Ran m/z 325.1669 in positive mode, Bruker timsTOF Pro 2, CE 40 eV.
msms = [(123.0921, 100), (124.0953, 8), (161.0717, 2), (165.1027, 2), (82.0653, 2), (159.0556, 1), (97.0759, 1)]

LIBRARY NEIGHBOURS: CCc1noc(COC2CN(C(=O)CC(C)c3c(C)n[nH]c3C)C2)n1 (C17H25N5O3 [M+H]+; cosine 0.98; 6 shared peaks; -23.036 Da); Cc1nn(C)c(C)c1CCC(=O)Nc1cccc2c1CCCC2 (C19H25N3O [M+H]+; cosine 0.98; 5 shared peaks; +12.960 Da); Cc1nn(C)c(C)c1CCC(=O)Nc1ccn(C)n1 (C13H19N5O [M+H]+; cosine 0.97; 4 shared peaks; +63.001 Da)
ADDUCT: [M+H]+
FORMULA: C18H20N4O2
SMILES: Cc1n[nH]c(C)c1C(C)Cc1nc(-c2ccc3c(c2)CCO3)no1
